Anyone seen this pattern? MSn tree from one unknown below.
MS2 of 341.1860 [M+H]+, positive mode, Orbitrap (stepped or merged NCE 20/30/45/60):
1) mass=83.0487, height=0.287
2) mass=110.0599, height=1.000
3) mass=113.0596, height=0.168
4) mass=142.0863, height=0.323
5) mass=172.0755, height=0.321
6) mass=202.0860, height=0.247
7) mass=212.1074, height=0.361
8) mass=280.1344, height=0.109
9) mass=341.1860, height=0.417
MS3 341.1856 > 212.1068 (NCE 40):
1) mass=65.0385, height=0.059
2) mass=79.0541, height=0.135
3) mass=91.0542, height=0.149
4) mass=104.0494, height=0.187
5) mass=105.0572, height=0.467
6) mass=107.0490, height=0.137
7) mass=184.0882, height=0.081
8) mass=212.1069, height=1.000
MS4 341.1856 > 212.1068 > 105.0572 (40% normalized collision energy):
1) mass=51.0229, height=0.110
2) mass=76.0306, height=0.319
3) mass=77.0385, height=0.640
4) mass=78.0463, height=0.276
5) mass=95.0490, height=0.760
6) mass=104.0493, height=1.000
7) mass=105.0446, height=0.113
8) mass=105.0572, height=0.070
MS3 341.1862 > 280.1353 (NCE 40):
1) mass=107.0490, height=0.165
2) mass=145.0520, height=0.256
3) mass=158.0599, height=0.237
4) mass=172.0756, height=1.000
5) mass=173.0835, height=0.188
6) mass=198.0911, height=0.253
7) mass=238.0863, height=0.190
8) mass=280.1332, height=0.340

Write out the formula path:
C20H25N2O3+ -(C6H11NO2)-> C14H14NO+ -(C7H7O)-> C7H7N+
C20H25N2O3+ -(C2H7NO)-> C18H18NO2+
{"formula": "C20H24N2O3", "smiles": "COCC1(C(=O)Nc2ccc(Oc3ccc(C)cc3)cc2)CCNC1"}
